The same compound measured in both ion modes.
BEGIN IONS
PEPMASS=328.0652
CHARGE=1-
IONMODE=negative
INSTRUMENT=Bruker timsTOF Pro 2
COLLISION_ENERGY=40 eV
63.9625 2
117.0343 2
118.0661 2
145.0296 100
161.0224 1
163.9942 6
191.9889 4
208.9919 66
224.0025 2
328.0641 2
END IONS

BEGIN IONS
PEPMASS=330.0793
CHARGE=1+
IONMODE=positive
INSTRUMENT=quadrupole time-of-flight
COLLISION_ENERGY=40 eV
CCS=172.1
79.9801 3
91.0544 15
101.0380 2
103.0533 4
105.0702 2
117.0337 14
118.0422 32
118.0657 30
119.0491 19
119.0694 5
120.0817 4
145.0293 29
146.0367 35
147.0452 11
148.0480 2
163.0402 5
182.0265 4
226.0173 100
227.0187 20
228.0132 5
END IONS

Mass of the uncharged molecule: 329.0725 from 328.0652 as [M-H]-; 329.0720 from 330.0793 as [M+H]+.
1. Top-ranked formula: C17H15NO4S
2. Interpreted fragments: from the [M-H]- precursor, 208.9919 C9H5O4S-; 163.9942 C8H4O2S-; 145.0296 C9H5O2-
3. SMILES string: CC(NS(=O)(=O)c1ccc2oc(=O)ccc2c1)c1ccccc1
